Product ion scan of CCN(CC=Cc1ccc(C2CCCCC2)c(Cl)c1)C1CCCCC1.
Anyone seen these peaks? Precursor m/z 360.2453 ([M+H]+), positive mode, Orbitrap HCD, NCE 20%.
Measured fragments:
strong (>30%): 151.0309 [C9H8Cl+] 360.2449 [C23H35ClN+] 83.0855 [C6H11+]
medium (5-30%): 126.1277 [C8H16N+]
weak (<5%): 55.0543 [C4H7+] 233.1094 [C15H18Cl+] 224.0631
